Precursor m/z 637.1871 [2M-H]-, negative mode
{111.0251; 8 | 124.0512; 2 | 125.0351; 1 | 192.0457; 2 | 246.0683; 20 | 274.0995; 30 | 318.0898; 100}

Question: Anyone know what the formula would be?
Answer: C15H14FN3O4
Question: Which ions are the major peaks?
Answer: 318.0898 C15H13FN3O4-; 274.0995 C14H13FN3O2-; 246.0683 C12H9FN3O2-
Question: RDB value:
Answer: 10
Question: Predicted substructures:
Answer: carboxylic acid, amide, benzene ring, pyrazole, aryl fluoride
Question: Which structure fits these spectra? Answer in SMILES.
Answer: Cn1ncc(C(=O)O)c1C(=O)NC1CCOc2ccc(F)cc21
Question: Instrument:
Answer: Bruker timsTOF Pro 2
Question: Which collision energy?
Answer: stepped 20/40/60 eV
Question: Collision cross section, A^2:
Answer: 238.2
